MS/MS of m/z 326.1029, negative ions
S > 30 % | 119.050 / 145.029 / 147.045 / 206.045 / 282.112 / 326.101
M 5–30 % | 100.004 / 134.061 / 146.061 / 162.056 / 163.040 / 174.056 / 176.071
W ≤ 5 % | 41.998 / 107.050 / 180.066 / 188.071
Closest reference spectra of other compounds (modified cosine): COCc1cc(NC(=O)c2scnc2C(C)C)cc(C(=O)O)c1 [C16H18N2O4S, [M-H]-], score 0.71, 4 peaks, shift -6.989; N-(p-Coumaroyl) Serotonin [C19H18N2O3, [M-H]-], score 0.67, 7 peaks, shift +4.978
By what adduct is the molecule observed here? [M-H]-
Empirical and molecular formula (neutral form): C18H17NO5
Precursor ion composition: C18H16NO5-
Q: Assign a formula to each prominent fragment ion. 282.112 C17H16NO3-; 206.045 C10H8NO4-; 119.050 C8H7O-
Instrument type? Orbitrap ID-X
Collision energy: NCE 20%
